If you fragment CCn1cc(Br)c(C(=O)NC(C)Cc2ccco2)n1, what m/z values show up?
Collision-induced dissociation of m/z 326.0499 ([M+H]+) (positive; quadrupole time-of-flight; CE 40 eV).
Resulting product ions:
#m/z (Th),rel. int. [%],assignment
79.055,8,C6H7+
81.035,7,C5H5O+
81.071,15,C6H9+
109.066,12,C7H9O+
172.935,37,C4H2BrN2O+
200.967,100,C6H6BrN2O+
Collision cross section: 161.3
